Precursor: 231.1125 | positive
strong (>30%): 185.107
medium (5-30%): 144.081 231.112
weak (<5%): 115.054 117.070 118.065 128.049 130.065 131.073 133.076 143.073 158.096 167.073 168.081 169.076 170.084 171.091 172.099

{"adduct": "[M+H]+", "formula": "C13H14N2O2", "precursor_ion": "C13H15N2O2+", "smiles": "Cc1nn(-c2ccccc2)c(C)c1CC(=O)O", "instrument": "Orbitrap ID-X", "collision_energy": "NCE 45"}
